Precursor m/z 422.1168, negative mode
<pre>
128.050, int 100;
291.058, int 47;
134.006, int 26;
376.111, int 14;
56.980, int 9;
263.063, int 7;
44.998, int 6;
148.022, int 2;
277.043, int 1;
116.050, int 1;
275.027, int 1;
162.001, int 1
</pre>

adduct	[M+HCOO]-
formula	C21H19N3O2S
fragments	376.111 C21H18N3O2S-, 291.058 C17H11N2OS-, 134.006 C7H4NS-
rdbe	14
smiles	CC(C)NC(=O)Cn1cc(C(=O)c2cc3cccnc3s2)c2ccccc21
instrument	Orbitrap ID-X, MSn scans merged into one pseudo-MS2
collision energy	NCE 15/20/40/60 merged
